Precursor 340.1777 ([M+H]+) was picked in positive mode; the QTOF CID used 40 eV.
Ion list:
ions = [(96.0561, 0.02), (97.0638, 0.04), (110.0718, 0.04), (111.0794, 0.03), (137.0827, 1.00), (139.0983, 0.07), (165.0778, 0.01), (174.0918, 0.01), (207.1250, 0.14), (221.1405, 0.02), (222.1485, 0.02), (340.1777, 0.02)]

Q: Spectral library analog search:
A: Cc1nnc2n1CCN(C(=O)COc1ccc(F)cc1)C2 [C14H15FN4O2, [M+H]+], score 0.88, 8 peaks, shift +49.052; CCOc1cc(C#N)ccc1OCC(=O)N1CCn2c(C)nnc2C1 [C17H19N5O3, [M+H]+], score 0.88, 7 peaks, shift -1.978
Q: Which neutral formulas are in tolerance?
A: C18H21N5O2 (+2.6 ppm), C18H29NOS2 (+4.0 ppm), C13H27FN3O4P (-5.6 ppm), C11H26N5O5P (+9.6 ppm); 33 CHNOPSFCl formulas within 10 ppm
Q: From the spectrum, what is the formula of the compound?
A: C18H21N5O2
Q: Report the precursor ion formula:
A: C18H22N5O2+
Q: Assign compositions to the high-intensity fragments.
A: 207.1250 C10H15N4O+; 139.0983 C6H11N4+; 137.0827 C6H9N4+
Q: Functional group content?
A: amide; nitrile; benzene ring
Q: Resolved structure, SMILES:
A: Cc1nnc2n1CCN(C(=O)C(Oc1ccccc1C#N)C(C)C)C2
